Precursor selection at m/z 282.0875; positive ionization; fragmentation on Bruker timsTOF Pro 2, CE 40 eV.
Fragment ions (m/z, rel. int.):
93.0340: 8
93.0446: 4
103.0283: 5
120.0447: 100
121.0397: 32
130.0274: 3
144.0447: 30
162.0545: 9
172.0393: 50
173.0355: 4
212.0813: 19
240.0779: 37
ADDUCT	[M+H-H2O]+
FORMULA	C15H13N3O4
SMILES	O=C(CC1Oc2ccccc2NC1=O)Nc1cccnc1O
